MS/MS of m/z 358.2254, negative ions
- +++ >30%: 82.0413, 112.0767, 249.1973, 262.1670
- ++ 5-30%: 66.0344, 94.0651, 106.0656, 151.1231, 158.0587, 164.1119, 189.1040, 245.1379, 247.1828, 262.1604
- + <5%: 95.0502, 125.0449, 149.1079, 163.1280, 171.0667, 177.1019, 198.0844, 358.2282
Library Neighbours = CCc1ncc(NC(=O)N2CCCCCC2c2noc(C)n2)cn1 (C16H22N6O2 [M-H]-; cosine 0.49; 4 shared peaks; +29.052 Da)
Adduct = [M-H]-
Candidate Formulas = C19H29N5O2 (+1.5 ppm), C18H33NO6 (+5.3 ppm), C17H28F3N5 (+8.3 ppm), C14H27F2N9 (-8.6 ppm), C11H30FN7O5 (+9.6 ppm); 20 CHNOPSFCl formulas within 10 ppm
Formula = C19H29N5O2
Fragments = 262.1670 C13H20N5O-, 249.1973 C15H25N2O-, 151.1231 C9H15N2-, 112.0767 C6H10NO-, 82.0413 C3H4N3-
Name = N-[8-(5-methyl-2H-1,2,3-triazole-4-carbonyl)-8-azaspiro[4.5]decan-1-yl]-2-(2-methylcyclopropyl)acetamide
Smiles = Cc1n[nH]nc1C(=O)N1CCC2(CCCC2NC(=O)CC2CC2C)CC1
Instrument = Bruker timsTOF Pro 2
Collision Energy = 60 eV
Ccs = 187.0
